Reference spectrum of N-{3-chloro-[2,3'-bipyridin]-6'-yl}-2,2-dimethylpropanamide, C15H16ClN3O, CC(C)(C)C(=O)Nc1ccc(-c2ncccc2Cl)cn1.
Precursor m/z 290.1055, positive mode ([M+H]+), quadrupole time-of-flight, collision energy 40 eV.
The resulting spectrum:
216.033:44[C11H7ClN3+] 207.042:17 206.049:70[C10H9ClN3+] 189.022:100[C10H6ClN2+] 179.038:3
